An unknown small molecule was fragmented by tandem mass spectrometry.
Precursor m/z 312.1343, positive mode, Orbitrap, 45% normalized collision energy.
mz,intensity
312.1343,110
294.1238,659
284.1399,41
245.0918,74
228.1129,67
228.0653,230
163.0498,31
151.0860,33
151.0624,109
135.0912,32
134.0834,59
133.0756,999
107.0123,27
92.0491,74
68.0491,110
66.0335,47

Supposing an [M+H]+ ion, M works out to 312.1343 - 1.0073 = 311.1270 Da.
Q: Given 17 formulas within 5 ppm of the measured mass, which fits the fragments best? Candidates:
C17H17N3O3 +0.1 ppm, 100%
C10H17N9OS -2.1 ppm, 92%
C12H18ClN7O +2.9 ppm, 72%
C14H18FN3O4 -3.6 ppm, 86%
The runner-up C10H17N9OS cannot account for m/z 151.0624, which C17H17N3O3 explains as C8H9NO2+.
Top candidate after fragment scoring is C17H17N3O3 at +0.1 ppm with RDBE 11.
Which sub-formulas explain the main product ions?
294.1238 C17H16N3O2+, loss of water (H2O)
228.1129 C13H14N3O+, loss of C4H4O2
151.0624 C8H9NO2+, loss of C9H9N2O
133.0756 C8H9N2+, loss of C9H9NO3
92.0491 C6H6N+, loss of C11H12N2O3
For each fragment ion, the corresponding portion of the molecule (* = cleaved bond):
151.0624 *Nc1ccc2c(c1)OCCO2
133.0756 *c1cc(C)nc(C2CC2)n1
Record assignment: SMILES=Cc1cc(C(=O)Nc2ccc3c(c2)OCCO3)nc(C2CC2)n1; formula=C17H17N3O3
